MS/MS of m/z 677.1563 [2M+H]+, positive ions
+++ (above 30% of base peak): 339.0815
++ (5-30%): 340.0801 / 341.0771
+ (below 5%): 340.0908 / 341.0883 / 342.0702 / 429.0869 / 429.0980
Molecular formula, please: C15H15FN2O4S. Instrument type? Bruker timsTOF Pro 2. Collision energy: 20 eV. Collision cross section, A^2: 242.0.
